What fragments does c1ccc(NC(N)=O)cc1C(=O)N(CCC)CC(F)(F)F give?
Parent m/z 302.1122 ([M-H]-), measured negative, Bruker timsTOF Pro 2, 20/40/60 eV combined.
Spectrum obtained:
176.0393 (100), 177.0467 (9), 219.0935 (50, C12H12FN2O-), 239.1000 (4, C12H13F2N2O-), 259.1064 (69, C12H14F3N2O-), 282.1061 (4, C13H14F2N3O2-), 302.1126 (26, C13H15F3N3O2-)
